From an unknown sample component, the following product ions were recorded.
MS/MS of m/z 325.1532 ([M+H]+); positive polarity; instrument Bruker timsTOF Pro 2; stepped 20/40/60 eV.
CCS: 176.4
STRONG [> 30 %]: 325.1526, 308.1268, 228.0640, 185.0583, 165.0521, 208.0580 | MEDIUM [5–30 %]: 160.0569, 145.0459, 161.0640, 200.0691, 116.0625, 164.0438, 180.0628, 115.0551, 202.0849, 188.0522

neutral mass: 324.1449
formula: C17H19F3N2O
rdbe: 8
groups: amide, primary amine, benzene ring, trifluoromethyl
smiles: NC1CC(C(=O)N2CCc3c(cccc3C(F)(F)F)C2)C2CC12
